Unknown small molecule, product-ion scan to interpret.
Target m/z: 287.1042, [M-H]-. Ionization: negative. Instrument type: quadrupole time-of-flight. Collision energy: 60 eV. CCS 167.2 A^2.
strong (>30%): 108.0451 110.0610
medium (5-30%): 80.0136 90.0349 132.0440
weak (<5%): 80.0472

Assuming [M-H]-, what neutral mass results? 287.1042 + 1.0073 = 288.1115 Da.
Elemental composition C15H16N2O4 (+1.6 ppm, RDBE 9), picked from 38 formulas within 10 ppm.
Fragment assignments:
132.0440 C8H6NO-, loss of C7H9NO3
110.0610 C6H8NO-, loss of C9H7NO3
108.0451 C6H6NO-, loss of C9H9NO3
90.0349 C6H4N-, loss of C9H11NO4
80.0136 C4H2NO-, loss of C11H13NO3
Portions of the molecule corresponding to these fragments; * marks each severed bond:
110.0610 *C1(C#N)CCOCC1
108.0451 *C1(C#N)CCOCC1
Final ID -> Cc1ccc(C(=O)O)cc1NC(=O)C1(C#N)CCOCC1 | C15H16N2O4
